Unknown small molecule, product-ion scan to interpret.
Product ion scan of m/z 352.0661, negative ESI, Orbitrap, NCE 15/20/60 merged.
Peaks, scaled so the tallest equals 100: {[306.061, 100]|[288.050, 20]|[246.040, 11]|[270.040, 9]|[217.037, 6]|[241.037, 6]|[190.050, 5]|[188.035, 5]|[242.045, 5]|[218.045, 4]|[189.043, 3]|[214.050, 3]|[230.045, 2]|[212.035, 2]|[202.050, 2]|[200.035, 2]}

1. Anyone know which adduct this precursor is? [M+HCOO]-
2. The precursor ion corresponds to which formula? C15H14NO9-
3. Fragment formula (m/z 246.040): C12H8NO5-
4. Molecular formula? C14H13NO7
5. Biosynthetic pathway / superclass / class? Alkaloids; Tyrosine alkaloids; Amarylidaceae alkaloids
6. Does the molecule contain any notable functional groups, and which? lactam; phenol; alcohol; benzene ring
7. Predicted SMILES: O=C1NC2C(=CC(O)C(O)C2O)c2cc3c(c(O)c21)OCO3
8. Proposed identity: Narciclasine
9. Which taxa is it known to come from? Hymenocallis littoralis, Lycoris sanguinea, Lycoris radiata, Lycoris longituba and 2 more
